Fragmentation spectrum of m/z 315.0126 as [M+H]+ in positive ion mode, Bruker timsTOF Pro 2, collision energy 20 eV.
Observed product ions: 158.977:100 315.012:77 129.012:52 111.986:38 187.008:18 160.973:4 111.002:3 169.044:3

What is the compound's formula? C13H12Cl2N2OS
Detected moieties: amide, benzene ring, thiazole, aryl chloride
Any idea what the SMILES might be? CC(CNC(=O)c1cscn1)c1c(Cl)cccc1Cl
